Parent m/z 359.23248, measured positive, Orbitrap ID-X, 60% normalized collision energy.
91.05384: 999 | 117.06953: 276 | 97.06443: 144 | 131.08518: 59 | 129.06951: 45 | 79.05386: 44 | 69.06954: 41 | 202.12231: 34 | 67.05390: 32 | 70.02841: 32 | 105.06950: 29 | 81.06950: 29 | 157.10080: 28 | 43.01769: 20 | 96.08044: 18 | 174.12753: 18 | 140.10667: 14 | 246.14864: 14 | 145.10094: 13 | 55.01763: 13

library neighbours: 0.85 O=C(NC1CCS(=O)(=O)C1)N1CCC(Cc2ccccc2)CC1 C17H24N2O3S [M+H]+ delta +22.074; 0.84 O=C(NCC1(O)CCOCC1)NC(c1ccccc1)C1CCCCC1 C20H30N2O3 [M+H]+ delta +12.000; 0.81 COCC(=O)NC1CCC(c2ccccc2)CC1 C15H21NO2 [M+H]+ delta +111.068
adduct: [M+H]+
formula: C21H30N2O3
diagnostic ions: 91.05384 = benzyl/tropylium
smiles: O=C(N1CCC(Cc2ccccc2)CC1)N1CCOC2(CCCOC2)C1
